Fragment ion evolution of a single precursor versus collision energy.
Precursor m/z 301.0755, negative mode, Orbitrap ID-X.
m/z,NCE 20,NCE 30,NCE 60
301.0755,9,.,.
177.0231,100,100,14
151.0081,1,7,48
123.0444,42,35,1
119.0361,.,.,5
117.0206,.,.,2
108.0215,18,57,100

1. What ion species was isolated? [M-H]-
2. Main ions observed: 151.0081 C5H3N4S-, 108.0215 C6H4O2-
3. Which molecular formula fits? C14H14N4O2S
4. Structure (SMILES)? COc1ccc(OCCSc2ncnc3nc[nH]c23)cc1
